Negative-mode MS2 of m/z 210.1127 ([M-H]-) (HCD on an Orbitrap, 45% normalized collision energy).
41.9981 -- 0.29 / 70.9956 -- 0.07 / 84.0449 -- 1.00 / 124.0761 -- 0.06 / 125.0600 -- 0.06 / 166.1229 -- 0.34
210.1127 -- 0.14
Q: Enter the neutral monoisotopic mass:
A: 211.1208
Q: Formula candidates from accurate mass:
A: C6H18ClN5O (-0.1 ppm), C5H18N5O2P (+0.8 ppm), C9H19F2NS (-3.1 ppm), C11H17NO3 (-4.1 ppm)
Q: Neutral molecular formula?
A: C11H17NO3
Q: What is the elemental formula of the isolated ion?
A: C11H16NO3-
Q: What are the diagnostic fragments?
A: 41.9981 = cyanate
Q: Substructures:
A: carboxylic acid, amide
Q: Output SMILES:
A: OC(=O)C1CCC(NC(=O)C2CC2)CC1
Q: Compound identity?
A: 4-cyclopropaneamidocyclohexane-1-carboxylic acid
